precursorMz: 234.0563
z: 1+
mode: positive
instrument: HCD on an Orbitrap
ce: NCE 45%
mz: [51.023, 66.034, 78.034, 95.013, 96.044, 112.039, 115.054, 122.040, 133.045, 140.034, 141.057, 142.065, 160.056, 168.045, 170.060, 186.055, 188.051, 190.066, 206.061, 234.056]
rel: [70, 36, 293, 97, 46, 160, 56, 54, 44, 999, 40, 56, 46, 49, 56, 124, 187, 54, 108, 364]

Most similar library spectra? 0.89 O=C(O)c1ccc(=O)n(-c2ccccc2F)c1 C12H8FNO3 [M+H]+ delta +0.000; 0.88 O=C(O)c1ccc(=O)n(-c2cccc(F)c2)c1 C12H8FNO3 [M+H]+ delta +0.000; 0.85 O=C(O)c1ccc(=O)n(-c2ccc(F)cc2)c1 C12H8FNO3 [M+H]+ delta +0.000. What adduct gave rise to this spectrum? [M+H]+. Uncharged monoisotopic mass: 233.0488. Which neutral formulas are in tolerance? C12H8FNO3 (+0.9 ppm), C7H11F4NOS (-3.1 ppm), C6H14Cl2FN3O (-3.3 ppm); 9 CHNOPSFCl formulas within 5 ppm. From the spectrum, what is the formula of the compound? C12H8FNO3. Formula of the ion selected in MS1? C12H9FNO3+. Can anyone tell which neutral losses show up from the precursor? CO (carbon monoxide) to 206.061; CH2O2 (formic acid (or H2O + CO)) to 188.051. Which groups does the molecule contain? carboxylic acid, benzene ring, pyridine, aryl fluoride. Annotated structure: O=C(O)c1ccc(Oc2ccccc2F)nc1.
